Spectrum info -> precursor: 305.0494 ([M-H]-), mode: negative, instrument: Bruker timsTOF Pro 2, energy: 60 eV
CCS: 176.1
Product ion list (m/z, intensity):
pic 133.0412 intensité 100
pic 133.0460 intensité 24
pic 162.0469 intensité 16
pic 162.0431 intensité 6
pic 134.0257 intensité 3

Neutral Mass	306.0571
Precursor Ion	C15H11ClFN2O2-
Fragments	162.0431 C8H6N2O2-; 133.0412 C7H5N2O-
Formula	C15H12ClFN2O2
Rdbe	10
Groups	lactam; aniline nitrogen; benzene ring; aryl fluoride; aryl chloride
Smiles	O=C1COc2cc(NCc3ccc(F)c(Cl)c3)ccc2N1
Name	7-{[(3-chloro-4-fluorophenyl)methyl]amino}-3,4-dihydro-2H-1,4-benzoxazin-3-one
